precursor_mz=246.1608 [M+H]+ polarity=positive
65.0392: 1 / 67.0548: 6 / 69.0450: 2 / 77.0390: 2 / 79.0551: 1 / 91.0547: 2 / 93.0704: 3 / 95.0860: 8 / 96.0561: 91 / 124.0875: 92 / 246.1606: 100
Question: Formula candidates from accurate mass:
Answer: C11H20FN3O2 (-1.8 ppm), C14H19N3O (+2.9 ppm), C12H24NO2P (-3.8 ppm), C13H24ClNO (-4.6 ppm); 6 CHNOPSFCl formulas within 10 ppm
Question: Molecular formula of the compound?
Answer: C14H19N3O
Question: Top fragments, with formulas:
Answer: 124.0875 C6H10N3+, 96.0561 C4H6N3+, 95.0860 C7H11+, 67.0548 C5H7+
Question: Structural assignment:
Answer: O=C(C1CC2(CCC2)C1)N1CCCn2nccc21
Question: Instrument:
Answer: Bruker timsTOF Pro 2
Question: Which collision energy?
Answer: 20/40/60 eV combined
Question: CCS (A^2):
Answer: 161.6
